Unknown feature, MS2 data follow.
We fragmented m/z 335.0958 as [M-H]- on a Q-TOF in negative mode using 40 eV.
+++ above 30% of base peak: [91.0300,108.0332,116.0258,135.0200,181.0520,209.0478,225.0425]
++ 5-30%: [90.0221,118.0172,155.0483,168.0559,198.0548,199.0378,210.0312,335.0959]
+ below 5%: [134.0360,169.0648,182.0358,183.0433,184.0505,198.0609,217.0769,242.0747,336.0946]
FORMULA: C18H13FN4O2
SMILES: N#Cc1c[nH]c(C(=O)Nc2cccn(Cc3ccc(F)cc3)c2=O)c1
